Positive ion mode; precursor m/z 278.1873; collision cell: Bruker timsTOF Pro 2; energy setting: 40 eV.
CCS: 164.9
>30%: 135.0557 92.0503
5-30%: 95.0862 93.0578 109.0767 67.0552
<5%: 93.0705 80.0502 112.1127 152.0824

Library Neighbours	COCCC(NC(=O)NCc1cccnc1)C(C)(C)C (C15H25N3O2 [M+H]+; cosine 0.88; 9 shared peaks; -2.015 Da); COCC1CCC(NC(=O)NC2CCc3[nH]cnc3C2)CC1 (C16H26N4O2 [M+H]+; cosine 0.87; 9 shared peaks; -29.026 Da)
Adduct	[M+H]+
Neutral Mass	277.1790
Formula	C15H23N3O2
Fragments	135.0557 C7H7N2O+, 109.0767 C6H9N2+, 95.0862 C7H11+, 93.0578 C6H7N+, 92.0503 C6H6N+
Name	3-{[1-(2-methoxyethyl)cyclobutyl]methyl}-1-[(pyridin-3-yl)methyl]urea
Smiles	C(NC(=O)NCC1(CCOC)CCC1)c1cccnc1
